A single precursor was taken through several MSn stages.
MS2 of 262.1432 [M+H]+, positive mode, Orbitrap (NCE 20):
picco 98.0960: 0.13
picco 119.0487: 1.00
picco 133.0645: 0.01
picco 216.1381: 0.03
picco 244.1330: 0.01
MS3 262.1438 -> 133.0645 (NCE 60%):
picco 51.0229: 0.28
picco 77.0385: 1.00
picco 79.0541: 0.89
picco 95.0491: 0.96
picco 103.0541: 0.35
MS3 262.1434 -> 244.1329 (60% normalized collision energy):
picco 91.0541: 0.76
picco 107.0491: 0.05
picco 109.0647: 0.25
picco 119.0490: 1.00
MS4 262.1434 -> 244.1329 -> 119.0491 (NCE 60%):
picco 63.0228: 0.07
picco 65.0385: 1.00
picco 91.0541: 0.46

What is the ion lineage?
C15H20NO3+ -(H2O)-> C15H18NO2+ -(C7H11NO)-> C8H7O+
Determine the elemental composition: C15H19NO3
Structure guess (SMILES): Cc1ccccc1C(=O)NC1(C(=O)O)CCCCC1
